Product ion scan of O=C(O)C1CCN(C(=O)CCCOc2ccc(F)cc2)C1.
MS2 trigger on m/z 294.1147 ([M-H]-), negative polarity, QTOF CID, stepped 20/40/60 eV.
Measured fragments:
91.018:7 111.025:100 114.056:42 182.082:14 294.115:61
Ion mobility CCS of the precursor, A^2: 168.3
